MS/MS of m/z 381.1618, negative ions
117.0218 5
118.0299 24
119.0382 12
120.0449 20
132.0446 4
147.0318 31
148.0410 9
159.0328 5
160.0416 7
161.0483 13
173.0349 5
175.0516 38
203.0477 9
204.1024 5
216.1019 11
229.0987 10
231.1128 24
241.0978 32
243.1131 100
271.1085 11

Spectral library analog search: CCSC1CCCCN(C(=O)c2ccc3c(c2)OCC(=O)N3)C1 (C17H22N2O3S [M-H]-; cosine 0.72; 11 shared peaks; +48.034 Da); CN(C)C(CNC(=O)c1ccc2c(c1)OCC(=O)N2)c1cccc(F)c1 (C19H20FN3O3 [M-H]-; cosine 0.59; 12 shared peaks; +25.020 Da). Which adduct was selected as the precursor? [M-H]-. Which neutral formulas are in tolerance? C22H23FN2O3 (-0.5 ppm), C12H21F3N8O3 (+0.5 ppm), C14H24F2N4O6 (+7.0 ppm); 89 CHNOPSFCl formulas within 10 ppm. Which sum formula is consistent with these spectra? C22H23FN2O3. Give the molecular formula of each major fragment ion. 243.1131 C14H15N2O2-; 241.0978 C14H13N2O2-; 231.1128 C13H15N2O2-; 175.0516 C9H7N2O2-; 161.0483 C9H7NO2-; 147.0318 C8H5NO2-; 120.0449 C7H6NO-; 118.0299 C7H4NO-. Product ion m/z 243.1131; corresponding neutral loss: C8H7FO. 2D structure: O=C1COc2cc(C(=O)N(CCc3ccc(F)cc3)C3CCCC3)ccc2N1. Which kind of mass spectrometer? Bruker timsTOF Pro 2. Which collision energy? 60 eV. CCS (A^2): 200.7.
